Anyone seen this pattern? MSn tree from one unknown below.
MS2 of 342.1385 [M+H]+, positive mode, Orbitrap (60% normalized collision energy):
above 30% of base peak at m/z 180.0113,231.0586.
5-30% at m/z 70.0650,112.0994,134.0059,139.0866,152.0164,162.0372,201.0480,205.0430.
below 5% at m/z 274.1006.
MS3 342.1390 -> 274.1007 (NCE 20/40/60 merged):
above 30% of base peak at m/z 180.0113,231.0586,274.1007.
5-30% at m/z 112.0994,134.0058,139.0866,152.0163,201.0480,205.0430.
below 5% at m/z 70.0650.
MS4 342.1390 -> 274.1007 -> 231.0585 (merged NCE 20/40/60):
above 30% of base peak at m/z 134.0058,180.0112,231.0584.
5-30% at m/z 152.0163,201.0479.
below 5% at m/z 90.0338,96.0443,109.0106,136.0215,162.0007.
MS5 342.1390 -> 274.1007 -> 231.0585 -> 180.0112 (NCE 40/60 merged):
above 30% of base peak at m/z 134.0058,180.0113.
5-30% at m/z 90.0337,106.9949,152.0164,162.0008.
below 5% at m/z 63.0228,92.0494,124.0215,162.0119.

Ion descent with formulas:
C17H20N5OS+ -(C3H4N2)-> C14H16N3OS+ -(C2H5N)-> C12H11N2OS+
- Write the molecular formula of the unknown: C17H19N5OS
- Elucidated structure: O=C(c1nc2ccccc2s1)N1CCN(CCn2cccn2)CC1
